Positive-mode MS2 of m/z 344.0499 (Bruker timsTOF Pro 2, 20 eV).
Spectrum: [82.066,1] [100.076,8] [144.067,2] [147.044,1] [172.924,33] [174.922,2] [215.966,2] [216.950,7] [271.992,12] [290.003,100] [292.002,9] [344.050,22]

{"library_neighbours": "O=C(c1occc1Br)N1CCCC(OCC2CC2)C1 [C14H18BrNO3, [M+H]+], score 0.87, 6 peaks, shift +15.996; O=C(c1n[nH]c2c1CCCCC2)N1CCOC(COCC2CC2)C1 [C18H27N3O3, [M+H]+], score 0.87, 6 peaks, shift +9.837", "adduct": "[M+H]+", "neutral_mass": "343.0419", "formula": "C14H18BrNO4", "fragments": "290.003 C10H13BrNO4+; 271.992 C10H11BrNO3+; 172.924 C5H2BrO2+", "smiles": "O=C(c1ccoc1Br)N1CCOC(COCC2CC2)C1", "name": "4-(2-bromofuran-3-carbonyl)-2-[(cyclopropylmethoxy)methyl]morpholine"}
